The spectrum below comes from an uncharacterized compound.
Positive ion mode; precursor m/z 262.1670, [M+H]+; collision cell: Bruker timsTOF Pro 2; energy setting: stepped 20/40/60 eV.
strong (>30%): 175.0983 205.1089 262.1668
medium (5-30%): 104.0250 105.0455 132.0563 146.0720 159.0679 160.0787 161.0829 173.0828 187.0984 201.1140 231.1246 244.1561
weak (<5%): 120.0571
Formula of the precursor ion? C13H20N5O+. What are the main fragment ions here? 244.1561 C13H18N5+, 231.1246 C12H15N4O+, 205.1089 C10H13N4O+, 201.1140 C11H13N4+, 187.0984 C10H11N4+, 175.0983 C9H11N4+, 132.0563 C7H6N3+, 104.0250 C5H2N3+. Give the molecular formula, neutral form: C13H19N5O. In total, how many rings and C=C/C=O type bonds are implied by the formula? 7. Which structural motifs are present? alcohol; tertiary amine; aniline nitrogen; nitrile; piperazine; pyrimidine. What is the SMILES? CCc1nc(C#N)cc(N2CCN(C)CC2CO)n1.
